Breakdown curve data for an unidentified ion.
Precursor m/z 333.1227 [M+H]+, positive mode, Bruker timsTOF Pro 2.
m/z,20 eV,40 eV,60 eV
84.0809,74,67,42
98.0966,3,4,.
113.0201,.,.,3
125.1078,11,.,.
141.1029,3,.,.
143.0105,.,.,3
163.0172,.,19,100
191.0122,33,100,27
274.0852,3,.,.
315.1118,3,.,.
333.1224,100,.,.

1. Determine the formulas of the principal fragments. 125.1078 C7H13N2+, 84.0809 C5H10N+
2. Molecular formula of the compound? C15H16F4N2O2
3. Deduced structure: CN(C(=O)c1ccc(F)c(C(F)(F)F)c1)C1CCCCNC1=O
